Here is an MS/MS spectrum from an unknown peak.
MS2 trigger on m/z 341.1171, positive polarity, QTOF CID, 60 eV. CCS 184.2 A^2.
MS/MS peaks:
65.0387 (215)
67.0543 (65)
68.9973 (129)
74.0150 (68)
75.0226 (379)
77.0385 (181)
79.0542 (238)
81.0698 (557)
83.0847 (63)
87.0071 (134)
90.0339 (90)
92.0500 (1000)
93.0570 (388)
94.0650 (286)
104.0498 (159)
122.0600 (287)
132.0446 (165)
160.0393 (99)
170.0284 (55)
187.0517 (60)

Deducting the [M+H]+ adduct from the precursor gives 341.1171 - 1.0073 = 340.1098 Da.
Note: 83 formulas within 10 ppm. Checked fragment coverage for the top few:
C14H18FN4O3P -0.7 ppm, 100%
C13H14F2N6O3 +0.8 ppm, 100%
C15H20N2O5S +1.6 ppm, 100%
C17H17N4O2P +2.7 ppm, 100%
C16H13FN6O2 +4.2 ppm, 100%
Tied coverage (C15H20N2O5S / C13H14F2N6O3). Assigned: C15H20N2O5S | +1.6 ppm | RDBE 7
Going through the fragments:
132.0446 C8H6NO+, loss of C7H15NO4S
122.0600 C7H8NO+, loss of C8H13NO4S
94.0650 C6H8N+, loss of C9H13NO5S
92.0500 C6H6N+, loss of C9H15NO5S
81.0698 C6H9+, loss of C9H12N2O5S
79.0542 C6H7+, loss of C9H14N2O5S
77.0385 C6H5+, loss of C9H16N2O5S; phenyl
75.0226 C6H3+, loss of C9H18N2O5S
65.0387 C5H5+, loss of C10H16N2O5S
Answer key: 2-cyclopentyl-2-{[3-(methylsulfamoyl)phenyl]carbamoyl}acetic acid (C15H20N2O5S); SMILES CNS(=O)(=O)c1cccc(NC(=O)C(C(=O)O)C2CCCC2)c1
